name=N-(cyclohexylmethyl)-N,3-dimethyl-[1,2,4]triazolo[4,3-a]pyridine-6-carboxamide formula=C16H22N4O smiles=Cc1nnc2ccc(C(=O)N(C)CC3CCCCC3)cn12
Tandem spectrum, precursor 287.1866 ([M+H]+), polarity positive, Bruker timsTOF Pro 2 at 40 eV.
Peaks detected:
95.086; 6,
107.061; 20,
110.072; 6,
121.040; 8,
122.072; 14,
132.056; 17,
133.064; 24,
134.071; 31,
160.051; 6,
162.067; 87,
191.094; 43,
287.187; 100
Ion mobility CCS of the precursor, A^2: 175.2
